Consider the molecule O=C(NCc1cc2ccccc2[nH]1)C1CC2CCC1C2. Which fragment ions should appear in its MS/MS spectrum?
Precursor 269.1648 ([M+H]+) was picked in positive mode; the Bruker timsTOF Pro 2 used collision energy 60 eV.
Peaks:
67.0532/7 "C5H7+" | 77.0390/13 "C6H5+" | 80.0477/2 | 95.0861/21 "C7H11+" | 97.1025/2 "C7H13+"
103.0562/29 "C8H7+" | 128.0506/17 "C9H6N+" | 130.0653/100 "C9H8N+"
Collision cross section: 166.4
